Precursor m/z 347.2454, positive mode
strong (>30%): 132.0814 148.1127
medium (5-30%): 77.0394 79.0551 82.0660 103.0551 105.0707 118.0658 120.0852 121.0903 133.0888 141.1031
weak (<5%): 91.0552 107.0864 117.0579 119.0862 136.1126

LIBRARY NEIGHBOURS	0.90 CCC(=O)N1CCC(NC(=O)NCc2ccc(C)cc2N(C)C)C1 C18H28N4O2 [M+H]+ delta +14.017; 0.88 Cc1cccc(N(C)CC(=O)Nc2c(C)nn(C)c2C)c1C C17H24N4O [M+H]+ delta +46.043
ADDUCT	[M+H]+
CANDIDATE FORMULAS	C17H35N2O3P (-1.2 ppm), C19H30N4O2 (+3.6 ppm), C16H34N4O2S (-6.1 ppm), C14H30F4N4O (+7.4 ppm); 15 CHNOPSFCl formulas within 10 ppm
FORMULA	C19H30N4O2
FRAGMENTS	148.1127 C10H14N+, 133.0888 C9H11N+, 132.0814 C9H10N+, 105.0707 C8H9+, 82.0660 C5H8N+
DIAGNOSTIC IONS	91.0552 = benzyl/tropylium, 77.0394 = phenyl
SMILES	CC(=O)N1CCC(CN(C)C(=O)NCc2ccc(C)cc2N(C)C)C1
INSTRUMENT	Bruker timsTOF Pro 2
COLLISION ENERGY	60 eV
CCS	185.3
